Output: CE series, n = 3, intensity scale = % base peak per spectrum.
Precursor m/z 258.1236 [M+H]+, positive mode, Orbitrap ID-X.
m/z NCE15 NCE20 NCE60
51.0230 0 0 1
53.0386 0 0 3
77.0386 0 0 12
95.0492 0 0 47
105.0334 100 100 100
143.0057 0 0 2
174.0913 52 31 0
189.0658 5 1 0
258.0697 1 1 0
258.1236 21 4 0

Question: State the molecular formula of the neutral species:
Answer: C14H15N3O2
Question: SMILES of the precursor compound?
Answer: c1cccc(C(=O)N2CCCC2c2nnc(C)o2)c1
